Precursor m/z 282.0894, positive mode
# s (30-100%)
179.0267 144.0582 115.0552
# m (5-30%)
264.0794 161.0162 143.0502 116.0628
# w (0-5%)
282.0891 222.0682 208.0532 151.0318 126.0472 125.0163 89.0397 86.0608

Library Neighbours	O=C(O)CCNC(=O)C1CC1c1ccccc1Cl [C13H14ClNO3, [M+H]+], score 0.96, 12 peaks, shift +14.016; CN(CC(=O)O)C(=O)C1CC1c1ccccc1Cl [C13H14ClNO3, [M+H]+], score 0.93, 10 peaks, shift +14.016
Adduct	[M+H]+
Candidate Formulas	C14H16ClNO3 (+0.9 ppm), C13H8FN7 (-1.4 ppm), C12H15N3O3S (-4.6 ppm), C6H14F3N3O6 (-4.8 ppm); 31 CHNOPSFCl formulas within 10 ppm
Formula	C14H16ClNO3
Precursor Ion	C14H17ClNO3+
Smiles	CC(CNC(=O)C1CC1c1ccccc1Cl)C(=O)O
Instrument	Bruker timsTOF Pro 2
Collision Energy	20/40/60 eV combined
Ccs	161.1
